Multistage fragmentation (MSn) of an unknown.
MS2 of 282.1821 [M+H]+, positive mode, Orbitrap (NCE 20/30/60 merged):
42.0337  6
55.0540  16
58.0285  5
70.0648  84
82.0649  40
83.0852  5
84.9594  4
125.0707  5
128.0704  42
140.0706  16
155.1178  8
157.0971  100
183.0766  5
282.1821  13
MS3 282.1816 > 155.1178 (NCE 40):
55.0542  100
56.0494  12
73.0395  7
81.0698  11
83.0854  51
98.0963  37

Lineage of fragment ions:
C14H24N3O3+ -(C6H9NO2)-> C8H15N2O+
formula	C14H23N3O3
smiles	O=C1COC2(CCN(C(=O)NC3CCCCC3)CC2)N1
